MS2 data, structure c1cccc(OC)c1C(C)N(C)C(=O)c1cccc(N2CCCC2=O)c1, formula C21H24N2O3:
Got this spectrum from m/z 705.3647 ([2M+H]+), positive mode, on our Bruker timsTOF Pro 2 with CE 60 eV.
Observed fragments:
ions:
- [105.0701, 5, "C8H9+"]
- [135.0809, 100, "C9H11O+"]
- [188.0710, 76, "C11H10NO2+"]
- [219.1135, 31, "C12H15N2O2+"]
CCS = 262.6
